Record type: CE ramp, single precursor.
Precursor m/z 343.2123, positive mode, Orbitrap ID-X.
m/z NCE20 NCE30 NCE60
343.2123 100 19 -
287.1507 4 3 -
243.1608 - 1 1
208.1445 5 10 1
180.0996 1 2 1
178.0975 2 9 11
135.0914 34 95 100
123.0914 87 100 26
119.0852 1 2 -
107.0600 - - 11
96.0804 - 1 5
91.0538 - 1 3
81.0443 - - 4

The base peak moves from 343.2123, C19H27N4O2+, at the lowest energy to 135.0914, C8H11N2+, at the highest.
Fragmented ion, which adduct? [M+H]+
State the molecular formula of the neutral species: C19H26N4O2
Connectivity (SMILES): CCCCOc1ccc(NC(=O)NCc2cnn3c2CCCC3)cc1
